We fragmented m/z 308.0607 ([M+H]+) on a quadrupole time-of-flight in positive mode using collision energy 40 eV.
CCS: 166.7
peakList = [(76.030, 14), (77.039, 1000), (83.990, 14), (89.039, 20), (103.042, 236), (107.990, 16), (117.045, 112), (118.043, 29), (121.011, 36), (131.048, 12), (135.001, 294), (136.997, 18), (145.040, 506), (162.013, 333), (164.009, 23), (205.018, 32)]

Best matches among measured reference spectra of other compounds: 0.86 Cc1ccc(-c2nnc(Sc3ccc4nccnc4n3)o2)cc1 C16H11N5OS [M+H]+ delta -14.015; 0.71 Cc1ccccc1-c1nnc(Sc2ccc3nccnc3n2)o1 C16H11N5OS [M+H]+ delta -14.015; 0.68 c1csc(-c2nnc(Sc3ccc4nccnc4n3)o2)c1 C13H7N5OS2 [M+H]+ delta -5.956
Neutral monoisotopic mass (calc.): 307.0528
Which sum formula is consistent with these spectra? C15H9N5OS
Do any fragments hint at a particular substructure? 77.039 = phenyl
Structure, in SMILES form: c1ccc(-c2nnc(Sc3ccc4nccnc4n3)o2)cc1
Compound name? 2-phenyl-5-{pyrido[2,3-b]pyrazin-6-ylsulfanyl}-1,3,4-oxadiazole
